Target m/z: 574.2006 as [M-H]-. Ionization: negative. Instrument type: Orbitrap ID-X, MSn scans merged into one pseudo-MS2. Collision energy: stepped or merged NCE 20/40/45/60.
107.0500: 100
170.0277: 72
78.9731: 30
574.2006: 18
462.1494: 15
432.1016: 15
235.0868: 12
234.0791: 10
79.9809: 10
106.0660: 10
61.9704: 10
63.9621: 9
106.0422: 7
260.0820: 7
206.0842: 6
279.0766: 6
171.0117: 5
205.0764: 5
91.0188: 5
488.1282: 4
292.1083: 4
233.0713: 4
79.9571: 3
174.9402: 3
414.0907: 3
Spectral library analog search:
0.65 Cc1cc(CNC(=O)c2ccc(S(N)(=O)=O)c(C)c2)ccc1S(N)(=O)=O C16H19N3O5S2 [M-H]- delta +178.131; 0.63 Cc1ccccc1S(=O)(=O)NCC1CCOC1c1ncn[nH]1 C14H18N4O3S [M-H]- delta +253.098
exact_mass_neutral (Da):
575.2090
Candidate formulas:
C31H33N3O6S (-2.0 ppm), C21H42ClF3NO7PS (+3.2 ppm), C18H39ClFN3O14 (-4.5 ppm), C27H39Cl2NO8 (+4.5 ppm); 273 CHNOPSFCl formulas within 5 ppm
What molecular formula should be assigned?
C31H33N3O6S
Peak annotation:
462.1494 C25H24N3O4S-, 432.1016 C23H18N3O4S-, 170.0277 C7H8NO2S-, 107.0500 C7H7O-, 78.9731 HNO2S-
What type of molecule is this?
Benzenoids > Benzene and substituted derivatives > Benzenesulfonamides
2D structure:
COc1cc(C(=O)NS(=O)(=O)c2ccccc2C)ccc1Cc1cn(C)c2ccc(NC(=O)OC3CCCC3)cc12
Identified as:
zafirlukast
